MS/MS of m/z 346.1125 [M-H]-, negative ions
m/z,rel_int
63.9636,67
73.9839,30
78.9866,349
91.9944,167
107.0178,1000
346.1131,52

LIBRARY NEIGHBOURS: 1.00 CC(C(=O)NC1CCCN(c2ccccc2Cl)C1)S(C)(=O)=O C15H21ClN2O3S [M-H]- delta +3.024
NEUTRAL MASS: 347.1191
FORMULA: C18H21NO4S
SMILES: CC(NC(=O)C(C)S(C)(=O)=O)c1ccc(Oc2ccccc2)cc1
NAME: 2-methanesulfonyl-N-[1-(4-phenoxyphenyl)ethyl]propanamide
INSTRUMENT: Bruker timsTOF Pro 2
COLLISION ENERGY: 20/40/60 eV combined
CCS: 188.8
